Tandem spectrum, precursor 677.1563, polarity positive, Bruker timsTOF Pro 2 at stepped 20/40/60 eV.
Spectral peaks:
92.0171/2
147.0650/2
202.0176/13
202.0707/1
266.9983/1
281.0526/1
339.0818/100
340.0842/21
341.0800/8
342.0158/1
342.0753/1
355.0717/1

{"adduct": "[2M+H]+", "formula": "C15H15FN2O4S", "precursor_ion": "C30H31F2N4O8S2+", "groups": "amide; sulfonamide; benzene ring; furan; aryl fluoride", "smiles": "CN(C)S(=O)(=O)c1cc(C(=O)N2CCc3ccc(F)cc32)co1"}
